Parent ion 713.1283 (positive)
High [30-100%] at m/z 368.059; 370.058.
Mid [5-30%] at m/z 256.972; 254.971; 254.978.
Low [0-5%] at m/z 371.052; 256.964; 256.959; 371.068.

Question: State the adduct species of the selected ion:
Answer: [2M+Na]+
Question: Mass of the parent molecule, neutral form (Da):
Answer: 345.0688
Question: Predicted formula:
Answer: C13H20BrN3O3
Question: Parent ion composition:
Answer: C26H40Br2N6NaO6+
Question: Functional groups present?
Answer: carboxylic acid; amide; pyrazole; aryl bromide
Question: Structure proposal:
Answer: CCC(C)C(NC(=O)c1[nH]nc(C(C)C)c1Br)C(=O)O
Question: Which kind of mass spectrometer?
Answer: Bruker timsTOF Pro 2
Question: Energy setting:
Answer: 20/40/60 eV combined
Question: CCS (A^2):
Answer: 237.2
